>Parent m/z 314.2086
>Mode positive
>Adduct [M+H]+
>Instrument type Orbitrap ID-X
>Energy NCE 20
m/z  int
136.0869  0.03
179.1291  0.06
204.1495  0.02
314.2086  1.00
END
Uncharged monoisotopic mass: 313.2015
Formula: C16H23N7
Assign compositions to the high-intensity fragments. 179.1291 C9H15N4+
Canonical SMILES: Cc1cc(N(C)C)nc(N2CCN(c3nccnc3C)CC2)n1
